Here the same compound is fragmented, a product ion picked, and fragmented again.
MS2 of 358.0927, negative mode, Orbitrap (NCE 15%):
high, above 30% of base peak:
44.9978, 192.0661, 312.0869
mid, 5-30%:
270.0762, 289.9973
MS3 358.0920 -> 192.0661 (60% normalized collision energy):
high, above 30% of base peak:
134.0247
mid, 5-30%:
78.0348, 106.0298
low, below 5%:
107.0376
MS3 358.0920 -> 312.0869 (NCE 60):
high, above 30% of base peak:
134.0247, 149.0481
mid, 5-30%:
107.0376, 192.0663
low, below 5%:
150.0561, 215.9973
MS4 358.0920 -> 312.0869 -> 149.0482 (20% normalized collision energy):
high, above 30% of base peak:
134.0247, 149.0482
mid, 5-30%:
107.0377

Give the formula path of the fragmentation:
C18H16NO7- -(C8H6O4)-> C10H10NO3-
C18H16NO7- -(CH2O2)-> C17H14NO5- -(C9H7O3)-> C8H7NO2-
Ion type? [M+HCOO]-. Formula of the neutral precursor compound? C17H15NO5. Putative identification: Parcetasal. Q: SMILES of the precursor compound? CC(=O)Nc1ccc(OC2(C)OC(=O)c3ccccc3O2)cc1.
